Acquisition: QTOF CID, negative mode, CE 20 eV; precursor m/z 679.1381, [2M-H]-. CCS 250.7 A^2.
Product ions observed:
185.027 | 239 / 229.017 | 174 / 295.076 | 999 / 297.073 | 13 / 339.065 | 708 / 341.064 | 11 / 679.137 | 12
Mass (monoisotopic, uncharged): 340.0729
Composition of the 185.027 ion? C8H9O3S-
So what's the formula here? C14H16N2O6S
SMILES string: CCc1oncc1NS(=O)(=O)c1ccc(OC)c(CC(=O)O)c1
